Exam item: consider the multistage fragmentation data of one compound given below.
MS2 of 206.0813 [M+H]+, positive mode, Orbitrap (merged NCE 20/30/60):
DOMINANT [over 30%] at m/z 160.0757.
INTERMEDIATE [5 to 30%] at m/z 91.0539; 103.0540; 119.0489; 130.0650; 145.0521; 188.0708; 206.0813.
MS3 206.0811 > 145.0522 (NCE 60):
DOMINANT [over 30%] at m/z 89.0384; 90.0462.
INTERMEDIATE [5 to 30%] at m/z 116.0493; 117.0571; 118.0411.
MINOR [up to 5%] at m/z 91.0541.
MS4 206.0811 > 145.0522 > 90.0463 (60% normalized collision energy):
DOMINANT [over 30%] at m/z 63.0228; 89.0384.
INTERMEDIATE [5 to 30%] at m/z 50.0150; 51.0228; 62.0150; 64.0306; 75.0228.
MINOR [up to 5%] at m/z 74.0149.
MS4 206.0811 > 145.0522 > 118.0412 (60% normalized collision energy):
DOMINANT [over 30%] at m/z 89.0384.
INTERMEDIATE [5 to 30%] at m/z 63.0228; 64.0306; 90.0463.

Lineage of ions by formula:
C11H12NO3+ -(C2H5O2)-> C9H7NO+ -(C2HNO)-> C7H6+
C11H12NO3+ -(C2H5O2)-> C9H7NO+ -(CHN)-> C8H6O+
Formula	C11H11NO3
Smiles	O=C(O)CN1CCc2ccccc2C1=O
